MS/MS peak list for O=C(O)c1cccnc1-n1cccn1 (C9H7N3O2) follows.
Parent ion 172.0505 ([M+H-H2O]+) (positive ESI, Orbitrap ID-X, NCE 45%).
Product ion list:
+++ (over 30%)	90.034 [C6H4N+] 117.045 172.051 [C9H6N3O+]
++ (5 to 30%)	63.023 [C5H3+] 78.034 [C5H4N+] 89.038 96.044 [C5H6NO+] 108.044 [C6H6NO+] 116.049 121.039 144.056 [C8H6N3+] 145.040
+ (up to 5%)	93.045
